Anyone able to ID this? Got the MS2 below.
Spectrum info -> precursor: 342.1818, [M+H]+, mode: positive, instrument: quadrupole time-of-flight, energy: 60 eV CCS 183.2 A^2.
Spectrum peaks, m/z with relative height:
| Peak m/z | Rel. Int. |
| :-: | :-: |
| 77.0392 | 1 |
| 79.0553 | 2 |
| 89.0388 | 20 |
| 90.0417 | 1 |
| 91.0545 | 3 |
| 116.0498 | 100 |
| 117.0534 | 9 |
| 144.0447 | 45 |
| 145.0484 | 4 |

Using [M+H]+, the arithmetic 342.1818 - 1.0073 gives 341.1745 Da for M.
40 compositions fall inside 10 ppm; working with C19H23N3O3 (+1.7 ppm; RDBE 10).
Key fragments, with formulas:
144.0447 C9H6NO+, loss of C10H18N2O2
116.0498 C8H6N+, loss of C11H18N2O3
89.0388 C7H5+, loss of C12H19N3O3
Structure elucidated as NC(=O)C1CCOC1C1CCN(C(=O)c2cc3ccccn3c2)CC1; its formula is C19H23N3O3.
Note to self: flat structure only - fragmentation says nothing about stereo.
